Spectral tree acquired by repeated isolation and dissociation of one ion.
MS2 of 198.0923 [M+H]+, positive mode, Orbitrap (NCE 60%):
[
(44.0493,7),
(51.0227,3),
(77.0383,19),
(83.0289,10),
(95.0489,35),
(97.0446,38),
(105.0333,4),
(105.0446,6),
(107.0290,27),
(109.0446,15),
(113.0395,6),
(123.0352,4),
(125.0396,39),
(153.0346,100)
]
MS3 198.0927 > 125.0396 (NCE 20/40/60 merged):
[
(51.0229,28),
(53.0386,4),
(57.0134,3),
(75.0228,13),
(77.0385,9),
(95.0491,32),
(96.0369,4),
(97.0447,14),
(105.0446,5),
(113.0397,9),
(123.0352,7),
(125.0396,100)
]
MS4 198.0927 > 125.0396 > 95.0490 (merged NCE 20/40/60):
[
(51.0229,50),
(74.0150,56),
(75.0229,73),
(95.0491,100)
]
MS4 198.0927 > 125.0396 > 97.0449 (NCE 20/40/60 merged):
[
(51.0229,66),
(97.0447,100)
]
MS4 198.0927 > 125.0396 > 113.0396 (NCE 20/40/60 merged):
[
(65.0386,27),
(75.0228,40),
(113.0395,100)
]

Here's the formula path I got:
C10H13FNO2+ -(C3H7NO)-> C7H6FO+ -(CO)-> C6H6F+
C10H13FNO2+ -(C3H7NO)-> C7H6FO+ -(C)-> C6H6FO+
Formula: C10H12FNO2
Smiles: CN(C)Cc1cc(C(=O)O)ccc1F
